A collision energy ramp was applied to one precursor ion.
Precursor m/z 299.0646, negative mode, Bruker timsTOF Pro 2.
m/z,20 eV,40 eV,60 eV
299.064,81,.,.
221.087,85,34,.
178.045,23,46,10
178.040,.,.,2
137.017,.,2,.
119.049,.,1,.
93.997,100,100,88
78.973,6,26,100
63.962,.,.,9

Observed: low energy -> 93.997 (CH4NO2S-) base peak; high energy -> 78.973 (HNO2S-) base peak.
{"adduct": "[M-H]-", "formula": "C11H16N4O2S2", "smiles": "c12c(C)csc1nc(C)nc2NCCNS(C)(=O)=O", "name": "N-[2-({2,5-dimethylthieno[2,3-d]pyrimidin-4-yl}amino)ethyl]methanesulfonamide"}
